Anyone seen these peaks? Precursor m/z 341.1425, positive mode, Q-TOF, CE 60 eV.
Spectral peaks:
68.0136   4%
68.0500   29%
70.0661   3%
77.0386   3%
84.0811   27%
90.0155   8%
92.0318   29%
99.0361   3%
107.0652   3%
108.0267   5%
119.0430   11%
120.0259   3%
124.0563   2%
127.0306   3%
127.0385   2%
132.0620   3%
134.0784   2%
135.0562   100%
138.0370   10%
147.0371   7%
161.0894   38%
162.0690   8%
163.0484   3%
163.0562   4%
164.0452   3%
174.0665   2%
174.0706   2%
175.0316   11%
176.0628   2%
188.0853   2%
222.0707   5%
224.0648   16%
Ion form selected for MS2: [M+H]+
Write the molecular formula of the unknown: C15H18F2N4O3
Note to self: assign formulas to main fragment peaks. 161.0894 C7H11F2N2+
Top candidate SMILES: O=C(c1cc(=O)[nH]c(C2CC2)n1)N1CCCCNC(=O)C(F)(F)C1
